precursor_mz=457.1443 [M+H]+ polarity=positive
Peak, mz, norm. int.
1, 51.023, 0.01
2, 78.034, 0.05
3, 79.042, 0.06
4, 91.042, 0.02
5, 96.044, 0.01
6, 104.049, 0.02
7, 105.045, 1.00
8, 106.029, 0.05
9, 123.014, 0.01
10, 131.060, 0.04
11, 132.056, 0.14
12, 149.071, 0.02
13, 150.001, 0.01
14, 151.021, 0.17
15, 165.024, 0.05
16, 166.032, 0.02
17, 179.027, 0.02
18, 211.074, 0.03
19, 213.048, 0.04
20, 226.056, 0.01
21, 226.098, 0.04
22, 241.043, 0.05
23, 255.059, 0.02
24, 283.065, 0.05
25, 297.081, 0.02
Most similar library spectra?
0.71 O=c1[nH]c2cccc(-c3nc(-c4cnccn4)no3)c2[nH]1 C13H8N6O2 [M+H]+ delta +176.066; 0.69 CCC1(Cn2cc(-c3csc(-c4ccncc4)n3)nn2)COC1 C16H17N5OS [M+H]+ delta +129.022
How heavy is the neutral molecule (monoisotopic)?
456.1368
Write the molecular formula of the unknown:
C24H20N6O2S
Which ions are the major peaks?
283.065 C14H11N4OS+, 131.060 C8H7N2+, 79.042 C5H5N+, 78.034 C5H4N+
Which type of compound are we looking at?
Organoheterocyclic compounds > Azoles > Oxadiazoles
What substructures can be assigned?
methoxy, thioether, benzene ring, pyridine
2D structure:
COc1ccc(-n2c(SCc3nc(-c4ccc(C)cc4)no3)nnc2-c2ccncc2)cc1
Record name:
JW74
Instrument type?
Orbitrap ID-X
CE:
60% (normalized)
